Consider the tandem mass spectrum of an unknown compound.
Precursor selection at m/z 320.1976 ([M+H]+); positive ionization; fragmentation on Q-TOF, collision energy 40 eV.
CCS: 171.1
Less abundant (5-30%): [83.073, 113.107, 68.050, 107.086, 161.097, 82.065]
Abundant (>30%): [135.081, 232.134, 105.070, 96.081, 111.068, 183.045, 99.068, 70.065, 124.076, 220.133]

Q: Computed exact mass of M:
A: 319.1896
Q: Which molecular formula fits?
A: C17H25N3O3
Q: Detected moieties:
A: amide, tertiary amine, benzene ring
Q: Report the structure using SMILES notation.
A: Cc1cc(C)cc(OCC(=O)N2CCCN(CC(N)=O)CC2)c1
